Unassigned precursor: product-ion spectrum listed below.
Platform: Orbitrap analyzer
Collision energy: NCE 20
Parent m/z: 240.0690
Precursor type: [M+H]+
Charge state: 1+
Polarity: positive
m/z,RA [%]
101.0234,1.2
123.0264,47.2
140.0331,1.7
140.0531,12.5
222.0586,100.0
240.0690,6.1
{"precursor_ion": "C11H14NO3S+", "formula": "C11H13NO3S", "groups": "carboxylic acid; amide; thiophene", "name": "4-oxo-4-{4H,5H,6H,7H-thieno[3,2-c]pyridin-5-yl}butanoic acid", "smiles": "O=C(O)CCC(=O)N1CCc2sccc2C1"}
